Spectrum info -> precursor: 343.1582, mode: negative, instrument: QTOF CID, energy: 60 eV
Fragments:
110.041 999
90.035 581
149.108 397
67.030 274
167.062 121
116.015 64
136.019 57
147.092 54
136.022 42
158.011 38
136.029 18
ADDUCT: [M-H]-
NEUTRAL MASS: 344.1649
PRECURSOR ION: C18H20FN4O2-
FRAGMENTS: 149.108 C9H13N2-; 110.041 C6H5FN-; 90.035 C6H4N-
FORMULA: C18H21FN4O2
RDBE: 10
GROUPS: amide, benzene ring, pyrazole, aryl fluoride
SMILES: CNC(=O)c1cc(NC(=O)c2cnn(C3CCCCC3)c2)ccc1F
